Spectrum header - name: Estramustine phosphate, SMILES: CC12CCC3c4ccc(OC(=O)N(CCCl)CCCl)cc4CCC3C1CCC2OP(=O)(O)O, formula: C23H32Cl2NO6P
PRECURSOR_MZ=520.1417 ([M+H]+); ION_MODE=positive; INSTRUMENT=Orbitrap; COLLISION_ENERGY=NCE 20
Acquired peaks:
| m/z | rel. int. |
|---|---|
| 135.1172 | 39 |
| 167.9985 | 100 |
| 300.0568 | 26 |
| 314.0714 | 11 |
| 326.0727 | 23 |
| 389.0851 | 16 |
| 422.1671 | 44 |
